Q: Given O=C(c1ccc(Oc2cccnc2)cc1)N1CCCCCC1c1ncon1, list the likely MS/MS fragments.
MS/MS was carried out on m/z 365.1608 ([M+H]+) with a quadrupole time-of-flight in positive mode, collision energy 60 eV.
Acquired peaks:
30-100%	198.056 [C12H8NO2+],142.066 [C10H8N+],141.058 [C10H7N+],115.055
5-30%	170.061 [C11H8NO+],171.068,121.029 [C7H5O2+],169.053
0-5%	78.035 [C5H4N+],140.050 [C10H6N+]
CCS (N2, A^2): 189.6
